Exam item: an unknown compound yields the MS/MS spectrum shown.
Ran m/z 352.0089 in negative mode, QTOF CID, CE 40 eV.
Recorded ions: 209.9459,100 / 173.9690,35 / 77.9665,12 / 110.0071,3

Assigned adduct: [M-H]-. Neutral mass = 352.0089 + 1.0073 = 353.0162 Da.
126 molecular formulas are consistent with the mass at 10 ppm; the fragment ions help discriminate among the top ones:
C12H16ClNO5S2 +0.9 ppm, 100%
C9H12Cl2F3N3O4 +1.4 ppm, 100%
C10H8Cl2F3N7 -2.4 ppm, 100%
Explained-intensity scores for C12H16ClNO5S2 and C10H8Cl2F3N7 are indistinguishable; the molecular formula is C12H16ClNO5S2 (+0.9 ppm, RDBE 5).
Interpretation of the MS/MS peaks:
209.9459 C5H5ClNO2S2-, loss of C7H10O3
173.9690 C5H4NO2S2-, loss of C7H11ClO3
77.9665 NO2S-, loss of C12H15ClO3S
Structural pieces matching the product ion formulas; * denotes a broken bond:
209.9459 *NS(=O)(=O)c1cc(C)c(Cl)s1
173.9690 *NS(=O)(=O)c1cc(C)c(*)s1
77.9665 *NS(*)(=O)=O
Record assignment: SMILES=Cc1cc(S(=O)(=O)NCC2(C(=O)O)CCOCC2)sc1Cl; formula=C12H16ClNO5S2
